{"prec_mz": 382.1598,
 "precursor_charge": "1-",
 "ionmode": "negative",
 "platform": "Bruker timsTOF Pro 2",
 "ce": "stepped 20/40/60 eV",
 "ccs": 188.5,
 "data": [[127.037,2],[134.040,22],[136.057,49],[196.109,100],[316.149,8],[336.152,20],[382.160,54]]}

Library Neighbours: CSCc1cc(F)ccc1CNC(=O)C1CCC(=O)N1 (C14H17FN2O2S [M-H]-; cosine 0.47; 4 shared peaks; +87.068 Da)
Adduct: [M+HCOO]-
Neutral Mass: 337.1602
Formula: C17H21F2N3O2
Smiles: O=C(NCCc1ccc(F)cc1F)NCC1CC(=O)N(C2CC2)C1
